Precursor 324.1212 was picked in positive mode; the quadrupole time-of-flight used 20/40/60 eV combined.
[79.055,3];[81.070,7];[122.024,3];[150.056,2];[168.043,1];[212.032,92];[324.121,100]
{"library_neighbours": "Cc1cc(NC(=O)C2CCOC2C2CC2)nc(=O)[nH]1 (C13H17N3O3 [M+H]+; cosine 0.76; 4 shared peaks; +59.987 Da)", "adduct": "[M+Na]+", "formula": "C17H19NO4", "precursor_ion": "C17H19NNaO4+", "fragments": "212.032 C10H7NNaO3+; 81.070 C6H9+; 79.055 C6H7+", "groups": "ester; methoxy; benzene ring", "smiles": "COC1CCCCC1OC(=O)c1coc(-c2ccccc2)n1"}
